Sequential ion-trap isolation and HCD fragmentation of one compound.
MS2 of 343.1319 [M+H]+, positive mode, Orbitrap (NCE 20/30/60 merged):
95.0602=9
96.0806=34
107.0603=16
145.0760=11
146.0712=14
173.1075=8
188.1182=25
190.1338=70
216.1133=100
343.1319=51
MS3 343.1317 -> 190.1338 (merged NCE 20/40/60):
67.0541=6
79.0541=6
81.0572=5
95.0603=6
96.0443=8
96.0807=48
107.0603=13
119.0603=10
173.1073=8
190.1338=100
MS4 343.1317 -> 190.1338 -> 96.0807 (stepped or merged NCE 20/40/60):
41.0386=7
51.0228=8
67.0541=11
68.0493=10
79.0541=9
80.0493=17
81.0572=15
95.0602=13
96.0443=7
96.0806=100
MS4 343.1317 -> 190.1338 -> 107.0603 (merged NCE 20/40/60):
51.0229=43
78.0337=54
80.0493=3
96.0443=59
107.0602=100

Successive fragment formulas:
C18H20ClN4O+ -(C7H4ClNO)-> C11H16N3+ -(C5H6N2)-> C6H10N+
C18H20ClN4O+ -(C7H4ClNO)-> C11H16N3+ -(C5H9N)-> C6H7N2+
Q: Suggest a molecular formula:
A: C18H19ClN4O
Q: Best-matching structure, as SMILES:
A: O=C(Nc1ccccc1Cl)N1CCC2CN(c3ccccn3)CC21
